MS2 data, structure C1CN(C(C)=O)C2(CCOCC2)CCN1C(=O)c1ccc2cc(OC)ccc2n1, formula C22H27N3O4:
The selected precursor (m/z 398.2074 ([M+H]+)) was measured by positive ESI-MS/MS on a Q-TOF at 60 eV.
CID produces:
#m/z	Height	label
86.061	3	C4H8NO+
143.037	3	C9H5NO+
158.061	100	C10H8NO+
185.072	8	C11H9N2O+
228.114	6	C13H14N3O+
229.099	9	C13H13N2O2+
